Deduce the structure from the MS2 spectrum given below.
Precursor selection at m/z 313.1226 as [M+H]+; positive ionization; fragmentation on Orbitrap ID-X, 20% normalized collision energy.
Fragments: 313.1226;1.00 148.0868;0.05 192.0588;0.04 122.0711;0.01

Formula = C15H16N6S
Smiles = Cc1csc2c(N3CCN(c4ncccn4)CC3)ncnc12
